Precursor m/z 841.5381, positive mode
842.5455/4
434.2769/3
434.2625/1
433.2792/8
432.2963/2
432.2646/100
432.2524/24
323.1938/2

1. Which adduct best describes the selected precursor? [2M+Na]+
2. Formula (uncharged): C25H35N3O2
3. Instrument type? Bruker timsTOF Pro 2
4. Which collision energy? 20/40/60 eV combined
5. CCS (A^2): 258.4
